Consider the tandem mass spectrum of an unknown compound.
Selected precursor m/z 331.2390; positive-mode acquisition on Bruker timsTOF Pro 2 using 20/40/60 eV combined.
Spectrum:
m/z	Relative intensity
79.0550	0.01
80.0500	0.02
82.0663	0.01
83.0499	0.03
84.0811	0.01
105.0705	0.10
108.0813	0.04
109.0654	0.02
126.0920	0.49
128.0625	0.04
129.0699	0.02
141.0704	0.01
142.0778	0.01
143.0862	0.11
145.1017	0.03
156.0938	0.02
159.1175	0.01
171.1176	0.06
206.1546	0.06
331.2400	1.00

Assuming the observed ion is [M+H]+, M is 331.2390 - 1.0073 = 330.2317 Da.
The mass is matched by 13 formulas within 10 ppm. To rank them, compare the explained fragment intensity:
C20H30N2O2 +3.0 ppm, 96%
C13H27FN8O +7.7 ppm, 79%
C17H31FN2O3 -0.4 ppm, 56%
C17H34N2O2S -7.2 ppm, 56%
Selected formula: C20H30N2O2 (error +3.0 ppm, RDBE 7).
Taking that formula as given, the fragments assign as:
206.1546 C13H20NO+, loss of C7H11NO
171.1176 C13H15+, loss of C7H16N2O2
143.0862 C11H11+, loss of C9H20N2O2
126.0920 C7H12NO+, loss of C13H19NO
105.0705 C8H9+, loss of C12H22N2O2
Fragment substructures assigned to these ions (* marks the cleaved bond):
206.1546 *NCC1(c2ccccc2C)CCOCC1
126.0920 *C(=O)CC1CCCNC1
Taken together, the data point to Cc1ccccc1C1(CNC(=O)CC2CCCNC2)CCOCC1 (C20H30N2O2).
